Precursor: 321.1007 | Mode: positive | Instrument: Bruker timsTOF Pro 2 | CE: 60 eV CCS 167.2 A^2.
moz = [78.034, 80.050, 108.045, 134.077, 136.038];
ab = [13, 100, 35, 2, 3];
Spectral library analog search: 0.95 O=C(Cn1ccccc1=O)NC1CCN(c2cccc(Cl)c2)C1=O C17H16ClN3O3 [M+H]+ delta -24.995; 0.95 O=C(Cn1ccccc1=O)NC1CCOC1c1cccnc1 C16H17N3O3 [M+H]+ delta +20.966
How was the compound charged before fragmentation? [M+H]+
Monoisotopic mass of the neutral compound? 320.0928
What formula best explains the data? C16H17ClN2O3
Identify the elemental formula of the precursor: C16H18ClN2O3+
Main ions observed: 108.045 C6H6NO+; 80.050 C5H6N+; 78.034 C5H4N+
Top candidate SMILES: c1cc(OC(C)CNC(=O)Cn2ccccc2=O)ccc1Cl
